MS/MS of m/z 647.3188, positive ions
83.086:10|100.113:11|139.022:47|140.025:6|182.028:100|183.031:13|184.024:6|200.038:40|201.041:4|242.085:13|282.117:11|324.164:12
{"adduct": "[2M+H]+", "formula": "C17H25NO3S", "fragments": "324.164 C17H26NO3S+; 282.117 C14H20NO3S+; 242.085 C11H16NO3S+; 200.038 C8H10NO3S+; 182.028 C8H8NO2S+; 139.022 C7H7OS+; 100.113 C6H14N+; 83.086 C6H11+", "smiles": "CC(C)S(=O)(=O)c1ccc(CC(=O)NCC2(C)CCC2)cc1", "instrument": "Bruker timsTOF Pro 2", "collision_energy": "60 eV", "ccs": "261.1"}
